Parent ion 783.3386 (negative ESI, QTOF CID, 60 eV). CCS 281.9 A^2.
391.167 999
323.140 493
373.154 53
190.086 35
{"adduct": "[2M-H]-", "neutral_mass": "392.1736", "formula": "C23H24N2O4", "fragments": "391.167 C23H23N2O4-; 373.154 C23H21N2O3-; 323.140 C19H19N2O3-", "smiles": "Cc1ccc(C(=O)Nc2cc(C(C)(C)C)ccc2O)cc1NC(=O)c1ccco1"}
